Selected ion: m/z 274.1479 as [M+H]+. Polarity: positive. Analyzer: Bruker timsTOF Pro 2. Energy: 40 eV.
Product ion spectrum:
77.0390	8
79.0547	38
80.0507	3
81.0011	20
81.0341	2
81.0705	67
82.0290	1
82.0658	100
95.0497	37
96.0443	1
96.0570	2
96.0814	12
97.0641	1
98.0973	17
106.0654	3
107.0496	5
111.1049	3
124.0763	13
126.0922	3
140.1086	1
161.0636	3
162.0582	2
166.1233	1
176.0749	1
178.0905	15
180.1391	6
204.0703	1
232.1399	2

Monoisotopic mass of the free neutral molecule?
273.1399
Write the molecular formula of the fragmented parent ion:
C13H24NO3S+
Which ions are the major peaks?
178.0905 C7H16NO2S+, 124.0763 C7H10NO+, 98.0973 C6H12N+, 95.0497 C6H7O+, 82.0658 C5H8N+, 81.0705 C6H9+, 81.0011 CH5O2S+, 79.0547 C6H7+
Which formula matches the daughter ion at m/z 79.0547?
C6H7+
Which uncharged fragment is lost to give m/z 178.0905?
C6H8O
From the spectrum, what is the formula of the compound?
C13H23NO3S
Rings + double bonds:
3
What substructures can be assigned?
amide; piperidine
Report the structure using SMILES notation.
CC1(CC(=O)N2CCC(CS(C)(=O)=O)CC2)CC1
Assigned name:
1-[4-(methanesulfonylmethyl)piperidin-1-yl]-2-(1-methylcyclopropyl)ethan-1-one
